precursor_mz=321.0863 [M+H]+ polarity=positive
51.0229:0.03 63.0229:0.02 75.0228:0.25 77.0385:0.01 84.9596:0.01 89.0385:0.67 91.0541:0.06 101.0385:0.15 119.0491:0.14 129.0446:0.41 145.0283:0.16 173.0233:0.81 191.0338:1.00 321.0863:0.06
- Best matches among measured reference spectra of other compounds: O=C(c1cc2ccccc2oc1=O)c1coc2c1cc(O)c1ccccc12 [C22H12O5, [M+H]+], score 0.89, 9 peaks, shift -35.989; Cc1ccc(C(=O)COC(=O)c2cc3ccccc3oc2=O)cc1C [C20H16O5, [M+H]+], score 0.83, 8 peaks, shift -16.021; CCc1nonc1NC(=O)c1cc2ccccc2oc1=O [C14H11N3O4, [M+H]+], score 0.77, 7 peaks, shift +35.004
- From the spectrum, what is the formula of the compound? C18H12N2O4
- Ion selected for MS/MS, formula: C18H13N2O4+
- Assign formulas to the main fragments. 129.0446 C8H5N2+; 89.0385 C7H5+; 75.0228 C6H3+
- In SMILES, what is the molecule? COc1ccc(-c2noc(-c3cc4ccccc4oc3=O)n2)cc1
- MS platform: Orbitrap ID-X, MSn scans merged into one pseudo-MS2
- Energy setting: stepped or merged NCE 15/20/40/60
